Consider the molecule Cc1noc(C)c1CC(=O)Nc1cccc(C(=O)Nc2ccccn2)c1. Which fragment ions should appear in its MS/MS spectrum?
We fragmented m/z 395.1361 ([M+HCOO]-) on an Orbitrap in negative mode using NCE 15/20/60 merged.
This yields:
1) (349.130, 1.00)
2) (238.062, 0.04)
3) (212.082, 0.04)
4) (119.025, 0.02)
5) (110.061, 0.10)
6) (93.045, 0.02)
7) (92.050, 0.09)
8) (83.050, 0.03)
9) (69.034, 0.08)
10) (67.018, 0.02)
11) (41.998, 0.05)
